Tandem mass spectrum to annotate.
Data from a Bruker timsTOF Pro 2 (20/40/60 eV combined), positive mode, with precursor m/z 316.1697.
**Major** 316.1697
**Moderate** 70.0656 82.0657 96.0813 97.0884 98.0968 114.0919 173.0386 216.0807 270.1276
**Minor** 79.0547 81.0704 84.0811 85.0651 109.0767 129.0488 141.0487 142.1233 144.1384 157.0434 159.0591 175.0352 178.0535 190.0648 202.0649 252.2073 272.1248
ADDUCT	[M+H]+
NEUTRAL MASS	315.1617
PRECURSOR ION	C14H26N3O3S+
FRAGMENTS	270.1276 C12H20N3O2S+, 114.0919 C6H12NO+, 98.0968 C6H12N+, 97.0884 C6H11N+, 82.0657 C5H8N+
DIAGNOSTIC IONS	84.0811 = tetrahydropyridinium (piperidine type)
FORMULA	C14H25N3O3S
GROUPS	sulfonamide; piperidine; imidazole
SMILES	CCOCC1CCCN(S(=O)(=O)c2c[nH]c(C(C)C)n2)C1
